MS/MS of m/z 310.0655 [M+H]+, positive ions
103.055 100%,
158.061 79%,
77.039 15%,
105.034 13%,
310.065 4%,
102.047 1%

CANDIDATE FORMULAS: C13H12FN3O3S (-0.4 ppm), C16H11N3O2S (+3.3 ppm), C12H11N3O7 (-4.8 ppm); 66 CHNOPSFCl formulas within 10 ppm
FORMULA: C16H11N3O2S
DIAGNOSTIC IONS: 77.039 = phenyl
SMILES: O=c1c2sccc2ncn1Cc1ncc(-c2ccccc2)o1
INSTRUMENT: Bruker timsTOF Pro 2
COLLISION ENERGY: 20/40/60 eV combined
CCS: 172.3
